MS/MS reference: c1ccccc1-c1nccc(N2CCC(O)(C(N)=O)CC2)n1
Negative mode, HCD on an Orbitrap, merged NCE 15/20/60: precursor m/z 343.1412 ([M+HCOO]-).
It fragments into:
m/z	Height	assignment
297.1358	1000	C16H17N4O2-
170.0719	283	C10H8N3-
69.0341	119	C4H5O-
44.9977	275
41.9981	28	CNO-
